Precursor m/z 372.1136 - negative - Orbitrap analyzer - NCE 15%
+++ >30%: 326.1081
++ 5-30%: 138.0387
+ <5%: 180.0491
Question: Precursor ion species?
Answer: [M+HCOO]-
Question: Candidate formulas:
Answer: C16H17N5OS (0.0 ppm), C12H22FNO6S (+0.6 ppm), C14H19FN3O3P (+1.8 ppm), C15H21NO5S (+4.1 ppm); 24 CHNOPSFCl formulas within 5 ppm
Question: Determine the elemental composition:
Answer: C16H17N5OS
Question: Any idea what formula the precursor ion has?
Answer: C17H18N5O3S-
Question: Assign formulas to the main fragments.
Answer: 326.1081 C16H16N5OS-, 180.0491 C9H10NOS-, 138.0387 C7H8NS-
Question: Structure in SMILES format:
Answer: CSc1ccc(NC(=O)CCNc2cnc3cnccn23)cc1
Question: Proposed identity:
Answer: 3-({IMIDAZO[1,2-A]PYRAZIN-3-YL}AMINO)-N-[4-(METHYLSULFANYL)PHENYL]PROPANAMIDE
